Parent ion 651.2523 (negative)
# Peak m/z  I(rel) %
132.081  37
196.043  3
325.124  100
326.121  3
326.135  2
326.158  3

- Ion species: [2M-H]-
- Predicted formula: C15H22N2O4S
- Molecule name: 3-(4-{[(2-methylpyrrolidin-1-yl)sulfonyl]amino}phenyl)butanoic acid
- Write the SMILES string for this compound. CC(CC(=O)O)c1ccc(NS(=O)(=O)N2CCCC2C)cc1
- Which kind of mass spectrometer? Bruker timsTOF Pro 2
- Energy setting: stepped 20/40/60 eV
- Collision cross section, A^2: 287.0
